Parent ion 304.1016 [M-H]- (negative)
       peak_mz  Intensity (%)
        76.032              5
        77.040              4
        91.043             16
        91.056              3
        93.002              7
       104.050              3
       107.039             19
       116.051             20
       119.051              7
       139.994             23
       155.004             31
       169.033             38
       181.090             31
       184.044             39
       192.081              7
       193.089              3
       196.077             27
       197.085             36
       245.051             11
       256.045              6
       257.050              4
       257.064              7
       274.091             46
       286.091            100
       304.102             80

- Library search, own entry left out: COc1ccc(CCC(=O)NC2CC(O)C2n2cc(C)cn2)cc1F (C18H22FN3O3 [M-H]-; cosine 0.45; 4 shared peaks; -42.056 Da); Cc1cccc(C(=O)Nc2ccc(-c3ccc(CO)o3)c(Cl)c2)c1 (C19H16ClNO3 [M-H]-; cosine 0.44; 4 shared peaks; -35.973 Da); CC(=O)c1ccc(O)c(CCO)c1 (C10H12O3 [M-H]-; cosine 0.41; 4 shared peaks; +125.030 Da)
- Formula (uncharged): C16H19NO3S
- Which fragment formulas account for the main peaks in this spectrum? 286.091 C16H16NO2S-; 274.091 C15H16NO2S-; 184.044 C8H10NO2S-; 169.033 C8H9O2S-; 155.004 C6H5NO2S-; 139.994 C6H4O2S-; 116.051 C8H6N-; 91.043 C6H5N-
- Predicted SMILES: CCS(=O)(=O)c1ccc(NCc2ccccc2CO)cc1
- Which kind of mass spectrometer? Bruker timsTOF Pro 2
- Collision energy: stepped 20/40/60 eV
- CCS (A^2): 174.2
